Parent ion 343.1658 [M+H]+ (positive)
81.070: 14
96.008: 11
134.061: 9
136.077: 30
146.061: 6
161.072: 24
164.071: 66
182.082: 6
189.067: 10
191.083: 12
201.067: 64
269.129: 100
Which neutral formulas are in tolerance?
C19H22N2O4 (+1.7 ppm), C13H31N2O2PS2 (+6.0 ppm), C19H25ClF2O (+6.8 ppm), C19H23ClN4 (-7.6 ppm); 55 CHNOPSFCl formulas within 10 ppm
So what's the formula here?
C19H22N2O4
Name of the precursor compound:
ethyl 2-(N-methyl-2-cyclopentyl-1,3-oxazole-4-amido)benzoate
Structure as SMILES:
CCOC(=O)c1ccccc1N(C)C(=O)c1coc(C2CCCC2)n1
MS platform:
Bruker timsTOF Pro 2
CE:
40 eV
Collision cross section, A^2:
179.9
